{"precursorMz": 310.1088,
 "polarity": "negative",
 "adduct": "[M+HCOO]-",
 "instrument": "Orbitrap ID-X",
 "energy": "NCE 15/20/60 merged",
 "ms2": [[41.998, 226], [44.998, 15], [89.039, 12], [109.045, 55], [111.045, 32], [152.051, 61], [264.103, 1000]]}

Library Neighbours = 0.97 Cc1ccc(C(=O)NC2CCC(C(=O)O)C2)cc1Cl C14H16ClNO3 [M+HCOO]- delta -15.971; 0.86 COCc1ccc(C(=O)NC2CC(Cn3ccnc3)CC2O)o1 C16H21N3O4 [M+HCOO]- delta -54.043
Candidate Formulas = C8H17FN5O2P (+0.8 ppm), C10H15N7S (-1.4 ppm), C9H16F5NO2 (+1.8 ppm), C14H16FNO3 (-3.1 ppm), C9H19N3O4S (+3.7 ppm); 11 CHNOPSFCl formulas within 5 ppm
Formula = C14H16FNO3
Fragments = 264.103 C14H15FNO3-; 111.045 C6H7O2-; 109.045 C7H6F-; 41.998 CNO-
Neutral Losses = CH2O2 (formic acid from the adduct) to 264.103
Smiles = Cc1ccc(F)cc1C(=O)NC1CCC(C(=O)O)C1
